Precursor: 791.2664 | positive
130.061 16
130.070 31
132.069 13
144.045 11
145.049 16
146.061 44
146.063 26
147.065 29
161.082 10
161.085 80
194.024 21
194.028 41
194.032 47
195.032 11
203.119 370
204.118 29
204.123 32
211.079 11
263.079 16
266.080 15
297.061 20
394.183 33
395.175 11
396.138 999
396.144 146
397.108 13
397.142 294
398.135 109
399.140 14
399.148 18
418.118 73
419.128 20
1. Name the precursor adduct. [2M+H]+
2. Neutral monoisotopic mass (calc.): 395.1304
3. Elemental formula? C21H21N3O3S
4. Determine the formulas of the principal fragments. 396.138 C21H22N3O3S+; 203.119 C12H15N2O+; 194.028 C9H8NO2S+; 146.061 C9H8NO+
5. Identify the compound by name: N-ethyl-N-(2-oxo-1-phenylpyrrolidin-3-yl)isoquinoline-5-sulfonamide
6. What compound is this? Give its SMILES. CCN(C1CCN(c2ccccc2)C1=O)S(=O)(=O)c1cccc2cnccc12
7. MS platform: Bruker timsTOF Pro 2
8. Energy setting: 60 eV
9. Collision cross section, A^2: 271.1
